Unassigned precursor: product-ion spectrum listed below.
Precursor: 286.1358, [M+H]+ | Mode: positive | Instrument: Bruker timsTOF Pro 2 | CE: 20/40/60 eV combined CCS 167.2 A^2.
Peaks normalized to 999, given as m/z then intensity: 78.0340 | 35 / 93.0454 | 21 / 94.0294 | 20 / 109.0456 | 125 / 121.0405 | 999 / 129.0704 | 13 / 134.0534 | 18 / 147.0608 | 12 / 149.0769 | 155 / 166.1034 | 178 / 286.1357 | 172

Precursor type [M+H]+; M(neutral) = 286.1358 - 1.0073 = 285.1285 Da.
Elemental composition C16H16FN3O (+2.7 ppm, RDBE 10), picked from 21 formulas within 10 ppm.
Which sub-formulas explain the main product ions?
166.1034 C10H13FN+, loss of C6H4N2O
149.0769 C10H10F+, loss of C6H7N3O
121.0405 C6H5N2O+, loss of C10H12FN
109.0456 C7H6F+, loss of C9H11N3O; fluorobenzyl
78.0340 C5H4N+, loss of C11H13FN2O
Structure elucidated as O=C(Nc1cccnc1)N1CCCC1c1ccc(F)cc1; its formula is C16H16FN3O.
